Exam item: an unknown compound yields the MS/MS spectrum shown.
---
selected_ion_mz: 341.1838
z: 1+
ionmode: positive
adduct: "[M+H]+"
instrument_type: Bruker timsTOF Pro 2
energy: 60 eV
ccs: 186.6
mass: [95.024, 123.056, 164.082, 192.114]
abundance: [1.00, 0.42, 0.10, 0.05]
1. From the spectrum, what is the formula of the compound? C16H20N8O
2. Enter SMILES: CCn1cc(C(=O)N2CCN(c3cncc4nc(C)nn34)CC2)cn1
